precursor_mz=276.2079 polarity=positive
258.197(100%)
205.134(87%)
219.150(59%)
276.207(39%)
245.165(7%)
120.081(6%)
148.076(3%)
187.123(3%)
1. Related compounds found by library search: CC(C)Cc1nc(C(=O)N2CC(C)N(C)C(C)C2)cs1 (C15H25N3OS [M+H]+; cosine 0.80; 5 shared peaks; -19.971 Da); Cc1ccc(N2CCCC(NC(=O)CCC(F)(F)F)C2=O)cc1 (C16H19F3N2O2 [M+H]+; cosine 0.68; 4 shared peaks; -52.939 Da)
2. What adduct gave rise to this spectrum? [M+H]+
3. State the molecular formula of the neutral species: C16H25N3O
4. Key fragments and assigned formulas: 258.197 C16H24N3+; 245.165 C15H21N2O+; 219.150 C13H19N2O+; 205.134 C12H17N2O+; 120.081 C8H10N+
5. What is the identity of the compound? (2R,6S)-1,2,6-trimethyl-4-[6-(propan-2-yl)pyridine-2-carbonyl]piperazine
6. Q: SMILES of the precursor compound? c1ccc(C(C)C)nc1C(=O)N1CC(C)N(C)C(C)C1
7. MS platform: Bruker timsTOF Pro 2
8. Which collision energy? 20 eV
9. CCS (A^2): 168.3
